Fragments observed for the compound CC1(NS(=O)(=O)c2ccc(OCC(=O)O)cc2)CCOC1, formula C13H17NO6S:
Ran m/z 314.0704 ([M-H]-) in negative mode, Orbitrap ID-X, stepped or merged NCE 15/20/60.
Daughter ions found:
dominant, over 30%:
256.0646 93.0340
intermediate, 5 to 30%:
108.0212 314.0698 155.9881
minor, up to 5%:
92.0263 63.9619
